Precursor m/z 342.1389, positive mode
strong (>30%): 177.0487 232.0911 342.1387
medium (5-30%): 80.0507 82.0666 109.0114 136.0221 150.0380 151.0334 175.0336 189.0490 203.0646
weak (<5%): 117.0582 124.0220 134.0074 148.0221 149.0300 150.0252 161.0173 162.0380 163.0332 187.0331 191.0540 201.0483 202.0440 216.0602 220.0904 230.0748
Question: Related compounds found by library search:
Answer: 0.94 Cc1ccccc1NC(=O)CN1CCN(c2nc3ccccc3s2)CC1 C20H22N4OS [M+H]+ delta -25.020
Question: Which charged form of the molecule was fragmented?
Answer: [M+H]+
Question: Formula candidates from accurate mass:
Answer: C17H19N5OS (+1.7 ppm), C8H19F4N5O5 (-1.8 ppm), C15H21FN3O3P (+3.4 ppm), C14H25F2NO2S2 (+6.3 ppm); 53 CHNOPSFCl formulas within 10 ppm
Question: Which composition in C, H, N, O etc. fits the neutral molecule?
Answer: C17H19N5OS
Question: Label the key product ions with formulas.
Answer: 232.0911 C12H14N3S+, 203.0646 C11H11N2S+, 177.0487 C9H9N2S+, 151.0334 C7H7N2S+, 82.0666 C5H8N+
Question: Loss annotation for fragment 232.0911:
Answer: C5H6N2O
Question: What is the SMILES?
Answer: c1ccc2sc(N3CCN(Cc4noc(C5CC5)n4)CC3)nc2c1
Question: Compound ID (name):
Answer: 2-{4-[(5-cyclopropyl-1,2,4-oxadiazol-3-yl)methyl]piperazin-1-yl}-1,3-benzothiazole
Question: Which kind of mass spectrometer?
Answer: Bruker timsTOF Pro 2
Question: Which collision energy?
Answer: 20/40/60 eV combined
Question: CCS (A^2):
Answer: 187.2
